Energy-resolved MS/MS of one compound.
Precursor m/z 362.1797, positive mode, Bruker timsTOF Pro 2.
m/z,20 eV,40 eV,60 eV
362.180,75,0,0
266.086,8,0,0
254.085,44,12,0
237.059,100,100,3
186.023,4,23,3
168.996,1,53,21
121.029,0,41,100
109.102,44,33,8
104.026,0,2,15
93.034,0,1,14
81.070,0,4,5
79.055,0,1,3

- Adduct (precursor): [M+H]+
- Which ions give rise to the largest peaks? 254.085 C12H16NO3S+; 237.059 C12H13O3S+; 186.023 C7H8NO3S+; 168.996 C7H5O3S+; 109.102 C8H13+; 104.026 C7H4O+; 93.034 C6H5O+
- Determine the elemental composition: C20H27NO3S
- Can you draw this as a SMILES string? O=C(NCC1(C2CC2)CCC1)c1ccc(S(=O)(=O)C2CCCC2)cc1
- Chemical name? 4-(cyclopentanesulfonyl)-N-[(1-cyclopropylcyclobutyl)methyl]benzamide
